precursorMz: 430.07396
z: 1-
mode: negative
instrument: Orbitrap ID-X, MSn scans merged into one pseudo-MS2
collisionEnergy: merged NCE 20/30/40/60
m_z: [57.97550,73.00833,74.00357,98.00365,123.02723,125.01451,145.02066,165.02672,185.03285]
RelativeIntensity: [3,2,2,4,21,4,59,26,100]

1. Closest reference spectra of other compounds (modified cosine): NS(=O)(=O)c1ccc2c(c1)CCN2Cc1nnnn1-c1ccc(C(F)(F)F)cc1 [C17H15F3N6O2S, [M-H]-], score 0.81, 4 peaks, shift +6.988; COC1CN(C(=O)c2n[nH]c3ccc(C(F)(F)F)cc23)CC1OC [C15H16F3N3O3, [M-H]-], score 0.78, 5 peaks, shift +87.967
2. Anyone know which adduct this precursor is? [M-H]-
3. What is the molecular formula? C17H11F6N5O2
4. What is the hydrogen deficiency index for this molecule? 12
5. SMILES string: O=C(NCc1ccc(OC(F)(F)F)cc1)c1nnn(-c2ccc(C(F)(F)F)cc2)n1
